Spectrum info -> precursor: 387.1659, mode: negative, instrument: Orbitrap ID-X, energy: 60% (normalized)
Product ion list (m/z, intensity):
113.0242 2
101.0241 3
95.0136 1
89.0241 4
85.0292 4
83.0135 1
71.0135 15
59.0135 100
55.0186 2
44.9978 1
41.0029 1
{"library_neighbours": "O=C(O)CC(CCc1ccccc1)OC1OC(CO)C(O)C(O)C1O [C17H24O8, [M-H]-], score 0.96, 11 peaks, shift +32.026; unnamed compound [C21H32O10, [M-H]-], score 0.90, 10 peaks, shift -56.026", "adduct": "[M-H]-", "formula": "C18H28O9", "fragments": "101.0241 C4H5O3-, 89.0241 C3H5O3-, 85.0292 C4H5O2-, 71.0135 C3H3O2-, 59.0135 C2H3O2-", "class": "Lipids and lipid-like molecules > Fatty Acyls > Fatty acyl glycosides", "np_class": "Fatty acids / Fatty acyl glycosides", "smiles": "O=C(O)CC1CCC(=O)C1CC=CCCOC1OC(CO)C(O)C(O)C1O"}
